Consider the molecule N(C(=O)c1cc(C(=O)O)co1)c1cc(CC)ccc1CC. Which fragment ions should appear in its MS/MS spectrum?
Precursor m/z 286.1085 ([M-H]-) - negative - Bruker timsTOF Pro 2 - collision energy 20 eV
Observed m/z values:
157.0893:2 171.1178:5 172.1131:100 214.1232:42 242.1182:92
CCS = 192.8
